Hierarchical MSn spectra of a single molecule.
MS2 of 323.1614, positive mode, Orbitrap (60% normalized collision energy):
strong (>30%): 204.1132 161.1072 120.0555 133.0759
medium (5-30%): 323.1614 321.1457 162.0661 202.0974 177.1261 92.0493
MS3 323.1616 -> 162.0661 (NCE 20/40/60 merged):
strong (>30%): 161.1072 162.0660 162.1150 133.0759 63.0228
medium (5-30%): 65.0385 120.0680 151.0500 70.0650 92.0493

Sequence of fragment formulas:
C17H19N6O+ -(C9H11N3)-> C8H8N3O+
Adduct	[M+H]+
Formula	C17H18N6O
Smiles	O=C(NCc1ccnc(N2CCCC2)c1)c1ccc2nccn2n1
